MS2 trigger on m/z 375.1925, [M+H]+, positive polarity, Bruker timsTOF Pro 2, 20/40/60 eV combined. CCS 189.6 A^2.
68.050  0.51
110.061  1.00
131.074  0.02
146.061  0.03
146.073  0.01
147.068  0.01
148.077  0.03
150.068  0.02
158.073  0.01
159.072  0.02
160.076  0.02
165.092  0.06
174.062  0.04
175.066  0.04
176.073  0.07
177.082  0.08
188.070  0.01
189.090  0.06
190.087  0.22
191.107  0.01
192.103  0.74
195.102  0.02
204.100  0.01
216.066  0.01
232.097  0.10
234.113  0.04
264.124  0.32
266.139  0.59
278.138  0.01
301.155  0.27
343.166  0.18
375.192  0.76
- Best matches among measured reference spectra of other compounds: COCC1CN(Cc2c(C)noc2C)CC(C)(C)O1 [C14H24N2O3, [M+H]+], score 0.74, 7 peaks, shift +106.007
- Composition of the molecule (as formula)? C20H26N2O5
- Write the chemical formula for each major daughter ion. 266.139 C14H20NO4+; 264.124 C14H18NO4+; 192.103 C11H14NO2+; 110.061 C6H8NO+; 68.050 C4H6N+
- What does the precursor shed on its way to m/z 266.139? C6H7NO
- Present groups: ester, methoxy, tertiary amine, benzene ring
- Name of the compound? methyl 2-{2-[(3,5-dimethyl-1,2-oxazol-4-yl)methyl]-6,7-dimethoxy-1,2,3,4-tetrahydroisoquinolin-1-yl}acetate
- Best-matching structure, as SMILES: COC(=O)CC1c2cc(OC)c(OC)cc2CCN1Cc1c(C)noc1C
